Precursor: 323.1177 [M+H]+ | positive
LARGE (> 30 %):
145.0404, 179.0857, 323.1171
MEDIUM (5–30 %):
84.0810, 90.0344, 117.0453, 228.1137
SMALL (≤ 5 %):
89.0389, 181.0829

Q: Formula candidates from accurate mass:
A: C14H18N4O3S (+1.4 ppm), C10H22F3N2O2PS (+3.9 ppm), C15H11FN8 (+4.2 ppm); 61 CHNOPSFCl formulas within 10 ppm
Q: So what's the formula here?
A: C14H18N4O3S
Q: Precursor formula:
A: C14H19N4O3S+
Q: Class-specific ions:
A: 84.0810 = tetrahydropyridinium (piperidine type)
Q: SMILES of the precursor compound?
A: CS(=O)(=O)NC1CCCN(C(=O)c2n[nH]c3ccccc23)C1
Q: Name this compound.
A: N-[1-(1H-indazole-3-carbonyl)piperidin-3-yl]methanesulfonamide
Q: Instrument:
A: Bruker timsTOF Pro 2
Q: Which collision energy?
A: 20/40/60 eV combined
Q: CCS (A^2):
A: 171.0
